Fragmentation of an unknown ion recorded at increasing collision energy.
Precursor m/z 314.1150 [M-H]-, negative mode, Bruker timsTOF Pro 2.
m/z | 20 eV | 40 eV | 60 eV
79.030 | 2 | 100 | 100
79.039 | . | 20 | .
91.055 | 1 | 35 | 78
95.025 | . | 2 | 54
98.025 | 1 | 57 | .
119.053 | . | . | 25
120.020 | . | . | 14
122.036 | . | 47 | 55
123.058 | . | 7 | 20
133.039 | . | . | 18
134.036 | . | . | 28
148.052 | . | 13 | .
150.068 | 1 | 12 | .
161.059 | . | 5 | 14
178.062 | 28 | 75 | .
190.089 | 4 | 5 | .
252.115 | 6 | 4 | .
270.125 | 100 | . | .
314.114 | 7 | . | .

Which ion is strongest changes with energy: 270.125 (C15H16N3O2-) at the low end, 79.030 (C4H3N2-) at the high end.
fragments: 270.125 C15H16N3O2-; 178.062 C8H8N3O2-; 150.068 C7H8N3O-; 148.052 C7H6N3O-; 134.036 C6H4N3O-; 122.036 C5H4N3O-; 120.020 C5H2N3O-; 98.025 C4H4NO2-
formula: C16H17N3O4
smiles: CC(NC(=O)c1cnc(C(=O)O)cn1)C(O)Cc1ccccc1
name: 5-[(3-hydroxy-4-phenylbutan-2-yl)carbamoyl]pyrazine-2-carboxylic acid
